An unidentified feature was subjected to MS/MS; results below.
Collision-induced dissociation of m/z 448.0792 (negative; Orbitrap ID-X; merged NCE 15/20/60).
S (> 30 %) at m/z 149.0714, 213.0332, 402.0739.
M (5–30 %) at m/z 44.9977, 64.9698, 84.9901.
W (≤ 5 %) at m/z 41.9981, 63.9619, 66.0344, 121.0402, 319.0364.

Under [M+HCOO]-, neutral M equals 448.0792 - 44.9982 = 403.0810 Da.
Accurate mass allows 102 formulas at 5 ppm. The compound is C16H16F3N3O4S (-0.9 ppm, 9 rings plus double bonds).
Major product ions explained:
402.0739 C16H15F3N3O4S-, loss of formic acid from the adduct (CH2O2)
149.0714 C8H9N2O-, loss of C9H8F3NO5S
84.9901 CF3O-, loss of C16H17N3O5S
66.0344 C4H4N-, loss of C13H13F3N2O6S
64.9698 HO2S-, loss of C17H16F3N3O4
Which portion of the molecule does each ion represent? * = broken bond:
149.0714 *c1cc2n(c1)CCCNC2=O
84.9901 *OC(F)(F)F
Everything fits 1-OXO-N-{[4-(TRIFLUOROMETHOXY)PHENYL]METHYL}-1H,2H,3H,4H,5H-PYRROLO[1,2-A][1,4]DIAZEPINE-8-SULFONAMIDE, C16H16F3N3O4S, SMILES O=C1NCCCn2cc(S(=O)(=O)NCc3ccc(OC(F)(F)F)cc3)cc21.
